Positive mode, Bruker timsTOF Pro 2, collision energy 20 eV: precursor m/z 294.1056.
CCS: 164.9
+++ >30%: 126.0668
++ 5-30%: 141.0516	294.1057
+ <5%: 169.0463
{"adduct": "[M+H]+", "neutral_mass": "293.0976", "formula": "C14H13F2N3O2", "precursor_ion": "C14H14F2N3O2+", "fragments": "141.0516 C8H7F2+; 126.0668 C5H8N3O+", "groups": "amide; benzene ring; pyrimidine; aryl fluoride", "name": "3-(2,5-difluorophenyl)-N-(6-methyl-2-oxo-1,2-dihydropyrimidin-4-yl)propanamide", "smiles": "Cc1cc(NC(=O)CCc2cc(F)ccc2F)nc(=O)[nH]1"}
